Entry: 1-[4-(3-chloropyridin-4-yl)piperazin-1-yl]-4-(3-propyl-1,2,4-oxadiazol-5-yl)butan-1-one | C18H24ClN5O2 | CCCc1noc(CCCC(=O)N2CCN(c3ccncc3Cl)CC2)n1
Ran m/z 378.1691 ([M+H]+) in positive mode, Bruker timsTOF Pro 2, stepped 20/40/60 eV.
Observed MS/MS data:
MAJOR [>30%]:
378.1704 [C18H25ClN5O2+]
MODERATE [5-30%]:
198.0799 [C9H13ClN3+] 155.0377 [C7H8ClN2+] 266.1063 [C13H17ClN3O+] 139.0506 [C6H7N2O2+] 124.0762 [C7H10NO+] 181.0979 [C9H13N2O2+] 85.0767 [C4H9N2+]
